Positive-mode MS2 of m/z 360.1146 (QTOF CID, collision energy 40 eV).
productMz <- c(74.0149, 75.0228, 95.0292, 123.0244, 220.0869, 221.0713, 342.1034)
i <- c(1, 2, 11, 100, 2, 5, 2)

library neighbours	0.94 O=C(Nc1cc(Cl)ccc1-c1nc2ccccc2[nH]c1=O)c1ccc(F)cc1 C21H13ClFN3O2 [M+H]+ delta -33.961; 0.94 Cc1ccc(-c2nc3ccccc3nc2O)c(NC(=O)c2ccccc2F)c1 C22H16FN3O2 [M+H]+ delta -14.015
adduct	[M+H]+
neutral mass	359.1070
formula	C21H14FN3O2
fragments	221.0713 C14H9N2O+, 123.0244 C7H4FO+, 95.0292 C6H4F+
groups	amide, benzene ring, aryl fluoride
smiles	O=C(Nc1ccccc1-c1nc2ccccc2[nH]c1=O)c1ccccc1F
